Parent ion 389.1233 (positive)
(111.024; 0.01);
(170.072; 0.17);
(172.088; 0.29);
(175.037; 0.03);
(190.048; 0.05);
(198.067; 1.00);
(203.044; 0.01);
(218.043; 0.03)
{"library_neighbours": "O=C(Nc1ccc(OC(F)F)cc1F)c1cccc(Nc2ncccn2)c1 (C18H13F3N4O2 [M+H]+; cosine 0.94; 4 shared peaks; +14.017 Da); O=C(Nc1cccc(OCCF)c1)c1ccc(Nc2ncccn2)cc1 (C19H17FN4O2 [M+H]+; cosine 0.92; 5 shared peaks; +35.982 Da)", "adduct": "[M+H]+", "formula": "C19H15F3N4O2", "smiles": "O=C(Nc1cccc(OCC(F)(F)F)c1)c1ccc(Nc2ncccn2)cc1", "instrument": "Bruker timsTOF Pro 2", "collision_energy": "40 eV", "ccs": "185.1"}
